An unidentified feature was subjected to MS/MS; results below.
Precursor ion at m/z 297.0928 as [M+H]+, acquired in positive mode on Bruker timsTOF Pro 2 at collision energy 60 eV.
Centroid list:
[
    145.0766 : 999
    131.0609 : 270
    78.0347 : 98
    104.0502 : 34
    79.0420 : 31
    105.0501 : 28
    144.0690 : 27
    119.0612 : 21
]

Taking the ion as [M+H]+, the neutral mass is 297.0928 - 1.0073 = 296.0855 Da.
Formula: C14H12N6S, +3.7 ppm, RDBE 12 (one of 47 candidates at 10 ppm).
Proposed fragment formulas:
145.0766 C9H9N2+, loss of C5H4N4S
131.0609 C8H7N2+, loss of C6H6N4S
Portions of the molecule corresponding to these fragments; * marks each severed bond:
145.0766 *Cc1c(C)nc2ccccn12
131.0609 *c1c(C)nc2ccccn12
Structure: Cc1nc2ccccn2c1CSc1ncc(C#N)c(N)n1 (C14H12N6S).
